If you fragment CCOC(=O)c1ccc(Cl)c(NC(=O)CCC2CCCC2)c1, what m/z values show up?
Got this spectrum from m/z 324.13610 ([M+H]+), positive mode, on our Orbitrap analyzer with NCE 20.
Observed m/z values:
278.09470	100	C15H17ClNO2+
296.10538	20	C15H19ClNO3+
324.13583	13	C17H23ClNO3+
242.11765	8	C15H16NO2+
